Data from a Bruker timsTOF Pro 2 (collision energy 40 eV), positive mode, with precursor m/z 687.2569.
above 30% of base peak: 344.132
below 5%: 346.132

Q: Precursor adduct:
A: [2M+H]+
Q: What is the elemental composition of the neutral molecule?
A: C19H21NO3S
Q: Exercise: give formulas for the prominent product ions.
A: 344.132 C19H22NO3S+
